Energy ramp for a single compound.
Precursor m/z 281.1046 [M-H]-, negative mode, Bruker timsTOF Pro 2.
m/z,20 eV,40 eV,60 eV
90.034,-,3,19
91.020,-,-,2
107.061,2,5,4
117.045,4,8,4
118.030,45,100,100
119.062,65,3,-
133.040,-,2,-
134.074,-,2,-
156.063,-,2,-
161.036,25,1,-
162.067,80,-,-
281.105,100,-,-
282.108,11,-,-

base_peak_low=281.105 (C15H13N4O2-); base_peak_high=118.030 (C7H4NO-)
fragments	162.067 C8H8N3O-, 161.036 C8H5N2O2-, 119.062 C7H7N2-, 118.030 C7H4NO-, 90.034 C6H4N-
formula	C15H14N4O2
smiles	O=C(c1cc2ncccc2o1)N1CCCC1c1ncc[nH]1
name	2-(1-{furo[3,2-b]pyridine-2-carbonyl}pyrrolidin-2-yl)-1H-imidazole
